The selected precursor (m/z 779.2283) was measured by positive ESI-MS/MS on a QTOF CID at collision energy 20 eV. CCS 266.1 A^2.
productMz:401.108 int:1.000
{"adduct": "[2M+Na]+", "neutral_mass": "378.1191", "formula": "C19H17F3N2O3", "rdbe": "11"}
